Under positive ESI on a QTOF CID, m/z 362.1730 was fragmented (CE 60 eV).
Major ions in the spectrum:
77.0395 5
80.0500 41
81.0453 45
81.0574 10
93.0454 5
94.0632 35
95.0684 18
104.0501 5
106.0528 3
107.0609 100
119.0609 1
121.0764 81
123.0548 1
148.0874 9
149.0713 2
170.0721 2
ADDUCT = [M+H]+
FORMULA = C19H19N7O
GROUPS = amide; benzene ring; imidazole; pyrazole
SMILES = Cn1cncc1C1CC1C(=O)Nc1n[nH]c2c1c(-c1ccccc1)nn2C
